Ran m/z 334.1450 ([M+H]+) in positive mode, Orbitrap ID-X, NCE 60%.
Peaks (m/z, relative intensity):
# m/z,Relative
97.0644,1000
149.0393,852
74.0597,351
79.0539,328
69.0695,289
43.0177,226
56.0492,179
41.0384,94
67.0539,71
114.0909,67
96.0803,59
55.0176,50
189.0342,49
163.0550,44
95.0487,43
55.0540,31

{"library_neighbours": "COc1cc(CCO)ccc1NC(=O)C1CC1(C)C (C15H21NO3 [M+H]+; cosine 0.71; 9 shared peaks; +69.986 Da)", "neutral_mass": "333.1376", "candidate_formulas": "C9H22F2N5O4P (-0.1 ppm), C18H20FNO4 (+0.3 ppm), C16H22F3NOS (+0.9 ppm), C19H16FN5 (-3.8 ppm); 24 CHNOPSFCl formulas within 5 ppm", "formula": "C18H20FNO4", "fragments": "149.0393 C9H6FO+; 97.0644 C6H9O+; 79.0539 C6H7+; 74.0597 C3H8NO+; 69.0695 C5H9+; 56.0492 C3H6N+; 43.0177 C2H3O+; 41.0384 C3H5+", "smiles": "O=C(Cc1coc2cc(F)ccc12)N1CCOC2(CCCOC2)C1"}
